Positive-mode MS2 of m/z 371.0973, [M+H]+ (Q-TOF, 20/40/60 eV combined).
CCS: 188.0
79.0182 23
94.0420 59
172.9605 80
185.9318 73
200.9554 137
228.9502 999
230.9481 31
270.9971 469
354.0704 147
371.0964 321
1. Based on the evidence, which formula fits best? C16H23BrN2O3
2. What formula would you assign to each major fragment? 354.0704 C16H21BrNO3+; 270.9971 C11H12BrO3+; 228.9502 C8H6BrO3+
3. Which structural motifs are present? amide, methoxy, primary amine, benzene ring, piperidine, aryl bromide
4. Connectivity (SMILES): CCCOc1c(Br)cc(C(=O)N2CCCC(N)C2)cc1OC
